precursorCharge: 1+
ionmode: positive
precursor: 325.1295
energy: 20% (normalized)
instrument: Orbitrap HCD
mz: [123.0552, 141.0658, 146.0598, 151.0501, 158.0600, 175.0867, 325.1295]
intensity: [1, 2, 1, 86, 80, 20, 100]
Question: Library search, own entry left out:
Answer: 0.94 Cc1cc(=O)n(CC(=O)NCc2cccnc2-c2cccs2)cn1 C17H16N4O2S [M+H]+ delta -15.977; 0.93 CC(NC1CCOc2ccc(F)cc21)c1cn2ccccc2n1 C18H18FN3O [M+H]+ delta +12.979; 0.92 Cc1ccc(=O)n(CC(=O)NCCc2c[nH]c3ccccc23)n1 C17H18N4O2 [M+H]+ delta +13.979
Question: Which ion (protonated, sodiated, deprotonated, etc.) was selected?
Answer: [M+H]+
Question: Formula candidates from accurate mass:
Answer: C17H16N4O3 (-0.1 ppm), C16H24Cl2F2 (-0.3 ppm), C9H17F5N4O3 (+0.4 ppm), C13H21FO8 (+0.5 ppm), C10H13FN10O2 (+4.7 ppm); 25 CHNOPSFCl formulas within 5 ppm
Question: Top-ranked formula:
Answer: C17H16N4O3
Question: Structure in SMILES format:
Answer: Cc1cc(=O)n(CC(=O)NCc2ccc(-c3ccoc3)nc2)cn1
